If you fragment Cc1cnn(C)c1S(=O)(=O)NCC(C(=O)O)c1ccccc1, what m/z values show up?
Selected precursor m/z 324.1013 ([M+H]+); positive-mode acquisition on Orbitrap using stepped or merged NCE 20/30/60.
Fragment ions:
ABUNDANT: 159.022 [C5H7N2O2S+], 188.049 [C6H10N3O2S+], 278.096 [C13H16N3O2S+]
LESS ABUNDANT: 54.034, 55.041, 95.060 [C5H7N2+], 96.068 [C5H8N2+], 97.076 [C5H9N2+], 103.054 [C8H7+], 111.055, 119.073 [C8H9N+], 324.101 [C14H18N3O4S+]
